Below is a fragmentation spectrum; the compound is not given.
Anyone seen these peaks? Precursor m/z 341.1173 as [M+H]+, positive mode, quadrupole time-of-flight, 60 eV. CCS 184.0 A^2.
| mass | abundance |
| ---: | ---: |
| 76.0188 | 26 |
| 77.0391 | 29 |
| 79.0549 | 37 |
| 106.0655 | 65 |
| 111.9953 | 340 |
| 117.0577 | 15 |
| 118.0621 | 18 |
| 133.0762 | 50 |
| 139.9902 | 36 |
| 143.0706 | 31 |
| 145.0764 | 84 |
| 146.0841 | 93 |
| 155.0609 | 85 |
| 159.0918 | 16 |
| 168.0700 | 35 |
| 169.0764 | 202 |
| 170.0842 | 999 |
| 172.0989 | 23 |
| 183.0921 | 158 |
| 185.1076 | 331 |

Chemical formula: C18H17ClN4O. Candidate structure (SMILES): Cc1ccc2[nH]c(C3CCCN3C(=O)c3ccc(Cl)cn3)nc2c1.
